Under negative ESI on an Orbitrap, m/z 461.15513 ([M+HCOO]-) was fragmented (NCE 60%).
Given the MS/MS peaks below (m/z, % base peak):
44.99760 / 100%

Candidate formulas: C14H26F6N2O3S (+0.2 ppm), C20H19F3N6O (-0.8 ppm), C25H21F5 (+1.4 ppm), C19H23F3N2O5 (+2.5 ppm), C13H26ClFN6O6 (-4.1 ppm); 81 CHNOPSFCl formulas within 5 ppm. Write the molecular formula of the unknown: C20H19F3N6O. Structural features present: amide, benzene ring, piperazine, pyrazole, pyrimidine, aryl fluoride. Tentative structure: Cn1cc(C(=O)N2CCN(c3ncnc(-c4ccccc4)c3F)CC2)c(C(F)F)n1.
